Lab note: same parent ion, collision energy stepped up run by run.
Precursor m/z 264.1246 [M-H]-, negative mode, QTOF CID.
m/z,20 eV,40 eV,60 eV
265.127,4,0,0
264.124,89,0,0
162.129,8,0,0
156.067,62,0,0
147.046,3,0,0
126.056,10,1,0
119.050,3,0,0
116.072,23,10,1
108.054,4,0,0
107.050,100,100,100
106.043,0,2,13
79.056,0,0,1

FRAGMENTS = 156.067 C7H10NO3-, 116.072 C5H10NO2-, 107.050 C7H7O-, 106.043 C7H6O-
FORMULA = C14H19NO4
SMILES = Cc1ccccc1OCC(=O)NC(C(=O)O)C(C)C
